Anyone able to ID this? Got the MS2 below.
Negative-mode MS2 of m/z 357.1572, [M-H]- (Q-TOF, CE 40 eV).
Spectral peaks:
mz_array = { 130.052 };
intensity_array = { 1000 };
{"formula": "C18H22N4O4", "smiles": "O=C(O)C1CN(C(=O)NCc2nccn2CCc2ccccc2)CCO1"}
